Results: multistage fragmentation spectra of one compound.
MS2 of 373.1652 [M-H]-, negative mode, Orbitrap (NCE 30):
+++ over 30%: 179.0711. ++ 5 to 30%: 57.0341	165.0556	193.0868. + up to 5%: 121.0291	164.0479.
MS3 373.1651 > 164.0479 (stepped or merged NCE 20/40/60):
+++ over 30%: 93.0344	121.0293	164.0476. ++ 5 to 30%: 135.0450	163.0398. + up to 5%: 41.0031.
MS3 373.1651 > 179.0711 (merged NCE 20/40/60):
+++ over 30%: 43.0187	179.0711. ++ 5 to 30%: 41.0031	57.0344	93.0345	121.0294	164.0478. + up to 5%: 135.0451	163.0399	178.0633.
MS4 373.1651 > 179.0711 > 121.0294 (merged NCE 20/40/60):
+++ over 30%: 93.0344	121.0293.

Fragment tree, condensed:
C21H25O6- -(C12H17O3)-> C9H8O3-
C21H25O6- -(C11H14O3)-> C10H11O3- -(C3H6O)-> C7H5O2-
{"formula": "C21H26O6", "class": "Diarylheptanoids / Linear diarylheptanoids", "np_class": "Shikimates and Phenylpropanoids > Diarylheptanoids > Linear diarylheptanoids", "smiles": "O(C)c1cc(CCC(=O)CC(O)CCc2ccc(O)c(OC)c2)ccc1O", "name": "(5S)-5-hydroxy-1,7-bis(4-hydroxy-3-methoxyphenyl)heptan-3-one"}
